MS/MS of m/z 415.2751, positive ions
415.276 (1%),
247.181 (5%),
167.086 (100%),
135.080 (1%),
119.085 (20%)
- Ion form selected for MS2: [M+H]+
- Formulas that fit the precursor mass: C22H39ClF4 (+0.4 ppm), C28H34N2O (+1.7 ppm), C27H39ClO (-2.7 ppm), C19H40ClFN2O4 (+4.2 ppm); 24 CHNOPSFCl formulas within 5 ppm
- Anyone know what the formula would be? C28H34N2O
- Precursor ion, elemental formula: C28H35N2O+
- What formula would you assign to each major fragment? 247.181 C15H23N2O+; 167.086 C13H11+; 119.085 C9H11+
- How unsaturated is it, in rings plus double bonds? 13
- What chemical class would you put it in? Diphenylmethanes
- Which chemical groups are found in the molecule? tertiary amine; benzene ring; piperazine
- Annotation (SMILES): c1ccc(CCCN2CCN(CCOC(c3ccccc3)c3ccccc3)CC2)cc1
- Instrument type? Orbitrap ID-X
- Collision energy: NCE 20
